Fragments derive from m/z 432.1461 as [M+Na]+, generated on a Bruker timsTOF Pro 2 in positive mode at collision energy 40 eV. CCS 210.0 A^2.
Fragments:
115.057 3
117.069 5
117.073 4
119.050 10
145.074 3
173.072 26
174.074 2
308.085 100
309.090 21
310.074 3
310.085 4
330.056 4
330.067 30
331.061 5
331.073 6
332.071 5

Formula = C21H23N5O2S
Smiles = Cc1cccc(-c2nnc(SCC(=O)NC(=O)NC(C)C)n2-c2ccccc2)c1
